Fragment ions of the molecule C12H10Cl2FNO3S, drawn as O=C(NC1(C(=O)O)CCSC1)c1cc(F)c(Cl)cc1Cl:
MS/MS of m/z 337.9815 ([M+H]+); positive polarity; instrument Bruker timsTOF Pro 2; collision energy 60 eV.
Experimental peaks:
Abundant (> 30 %): 162.952 / 190.951 | Less abundant (5–30 %): 126.975 / 127.983 / 142.946 | Low abundance (≤ 5 %): 85.011 / 107.977
CCS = 165.2
